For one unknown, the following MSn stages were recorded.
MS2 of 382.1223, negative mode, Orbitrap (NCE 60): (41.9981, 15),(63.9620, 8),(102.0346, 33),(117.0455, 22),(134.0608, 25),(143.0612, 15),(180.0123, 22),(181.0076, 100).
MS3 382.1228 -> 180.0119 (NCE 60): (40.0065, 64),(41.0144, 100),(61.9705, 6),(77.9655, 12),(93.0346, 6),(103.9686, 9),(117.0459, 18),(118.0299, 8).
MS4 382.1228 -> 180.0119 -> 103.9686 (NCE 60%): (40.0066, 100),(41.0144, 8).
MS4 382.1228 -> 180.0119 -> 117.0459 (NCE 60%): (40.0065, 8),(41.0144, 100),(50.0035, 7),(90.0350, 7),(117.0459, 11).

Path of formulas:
C20H20N3O3S- -(C12H14N2O)-> C8H6NO2S-
- Adduct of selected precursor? [M-H]-
- So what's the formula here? C20H21N3O3S
- Identify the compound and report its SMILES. Cc1ccc(C(=O)N2CCC(N=C3NS(=O)(=O)c4ccccc43)CC2)cc1
